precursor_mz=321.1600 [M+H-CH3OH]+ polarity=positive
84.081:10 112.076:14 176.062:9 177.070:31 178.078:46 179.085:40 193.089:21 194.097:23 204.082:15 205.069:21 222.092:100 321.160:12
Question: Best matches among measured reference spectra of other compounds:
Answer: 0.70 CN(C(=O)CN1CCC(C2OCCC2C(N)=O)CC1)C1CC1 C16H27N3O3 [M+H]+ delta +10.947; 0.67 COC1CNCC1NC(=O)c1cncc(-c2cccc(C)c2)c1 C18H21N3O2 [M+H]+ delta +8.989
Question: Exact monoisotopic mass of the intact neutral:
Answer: 352.1787
Question: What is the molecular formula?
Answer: C21H24N2O3
Question: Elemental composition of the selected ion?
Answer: C20H21N2O2+
Question: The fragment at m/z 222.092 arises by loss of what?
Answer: C5H9NO
Question: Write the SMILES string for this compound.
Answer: COC(C(=O)Nc1cccc(CN2CCCCC2=O)c1)c1ccccc1
Question: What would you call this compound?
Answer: 2-methoxy-N-{3-[(2-oxopiperidin-1-yl)methyl]phenyl}-2-phenylacetamide
Question: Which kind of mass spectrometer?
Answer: Bruker timsTOF Pro 2
Question: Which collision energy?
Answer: 20/40/60 eV combined
Question: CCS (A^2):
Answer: 171.1
